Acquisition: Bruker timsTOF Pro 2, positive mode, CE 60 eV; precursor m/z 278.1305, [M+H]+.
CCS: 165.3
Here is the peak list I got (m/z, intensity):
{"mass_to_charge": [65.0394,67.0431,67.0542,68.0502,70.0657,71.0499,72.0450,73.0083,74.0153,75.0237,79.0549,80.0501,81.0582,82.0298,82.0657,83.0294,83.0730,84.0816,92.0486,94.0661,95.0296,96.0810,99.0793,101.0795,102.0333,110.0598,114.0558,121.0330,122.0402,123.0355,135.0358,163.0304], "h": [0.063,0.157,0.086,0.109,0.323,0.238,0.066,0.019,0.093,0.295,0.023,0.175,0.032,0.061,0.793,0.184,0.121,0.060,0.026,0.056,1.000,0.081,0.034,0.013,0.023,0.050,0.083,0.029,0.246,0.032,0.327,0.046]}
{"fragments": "135.0358 C7H4FN2+, 95.0296 C6H4F+, 82.0657 C5H8N+", "formula": "C14H16FN3O2", "groups": "methoxy, benzene ring, piperidine, aryl fluoride", "smiles": "COC1CCN(c2nc(-c3ccc(F)cc3)no2)CC1", "name": "1-[3-(4-fluorophenyl)-1,2,4-oxadiazol-5-yl]-4-methoxypiperidine"}
